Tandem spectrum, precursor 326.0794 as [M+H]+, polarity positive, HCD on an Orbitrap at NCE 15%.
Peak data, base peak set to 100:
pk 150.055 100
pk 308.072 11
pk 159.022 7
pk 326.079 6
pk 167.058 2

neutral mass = 325.0732
precursor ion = C13H16N3O5S+
fragments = 308.072 C13H14N3O4S+; 159.022 C5H7N2O2S+; 150.055 C8H8NO2+
neutral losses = H2O (water) to 308.072
formula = C13H15N3O5S
rdbe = 8
groups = carboxylic acid, methoxy, aniline nitrogen, sulfonamide, benzene ring, pyrazole
smiles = COc1ccc(C(=O)O)c(NS(=O)(=O)c2cn(C)nc2C)c1
